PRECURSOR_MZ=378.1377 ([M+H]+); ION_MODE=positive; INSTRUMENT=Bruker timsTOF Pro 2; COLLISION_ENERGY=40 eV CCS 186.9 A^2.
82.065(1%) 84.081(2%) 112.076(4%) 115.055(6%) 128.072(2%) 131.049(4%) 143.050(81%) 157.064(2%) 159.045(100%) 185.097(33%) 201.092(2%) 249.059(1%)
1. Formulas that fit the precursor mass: C20H25ClNO2P (-1.9 ppm), C19H23NO5S (+1.9 ppm), C17H17F6N3 (-5.9 ppm); 98 CHNOPSFCl formulas within 10 ppm
2. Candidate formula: C19H23NO5S
3. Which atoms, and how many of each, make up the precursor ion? C19H24NO5S+
4. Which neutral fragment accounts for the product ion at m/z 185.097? C6H11NO4S
5. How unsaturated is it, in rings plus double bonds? 9
6. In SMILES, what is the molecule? CCCOc1ccc(S(=O)(=O)N2CCC(C(=O)O)CC2)c2ccccc12
